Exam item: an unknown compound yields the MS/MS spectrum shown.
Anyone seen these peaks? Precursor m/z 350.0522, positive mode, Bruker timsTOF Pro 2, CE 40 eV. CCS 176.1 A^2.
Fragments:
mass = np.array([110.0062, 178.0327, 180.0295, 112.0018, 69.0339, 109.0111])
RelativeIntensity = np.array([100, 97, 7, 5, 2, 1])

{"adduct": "[M+H]+", "neutral_mass": "349.0442", "precursor_ion": "C16H16NO4S2+", "fragments": "178.0327 C9H8NOS+", "formula": "C16H15NO4S2", "groups": "benzene ring, thiophene", "smiles": "Cc1oc(-c2cccs2)nc1COc1ccc(S(C)(=O)=O)cc1"}
